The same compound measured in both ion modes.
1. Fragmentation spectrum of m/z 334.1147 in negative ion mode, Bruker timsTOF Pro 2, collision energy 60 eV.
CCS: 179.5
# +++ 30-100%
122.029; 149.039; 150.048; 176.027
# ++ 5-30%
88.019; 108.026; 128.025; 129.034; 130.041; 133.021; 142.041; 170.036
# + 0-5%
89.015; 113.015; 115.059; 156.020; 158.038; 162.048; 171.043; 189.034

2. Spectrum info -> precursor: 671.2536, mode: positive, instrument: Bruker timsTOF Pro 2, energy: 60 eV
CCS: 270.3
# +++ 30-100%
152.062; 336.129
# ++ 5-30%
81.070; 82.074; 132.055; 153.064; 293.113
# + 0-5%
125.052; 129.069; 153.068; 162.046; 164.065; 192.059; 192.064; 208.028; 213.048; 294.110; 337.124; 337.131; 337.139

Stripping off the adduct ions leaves 335.1220 from 334.1147 as [M-H]-; 335.1232 from 671.2536 as [2M+H]+.
What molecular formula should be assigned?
C15H18FN5OS
For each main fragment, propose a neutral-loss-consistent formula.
from the [2M+H]+ precursor, 336.129 C15H19FN5OS+, 81.070 C6H9+
Resolved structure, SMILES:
c1cc(F)c(NC(=O)CSCC2CCCC2)cc1-n1cnnn1
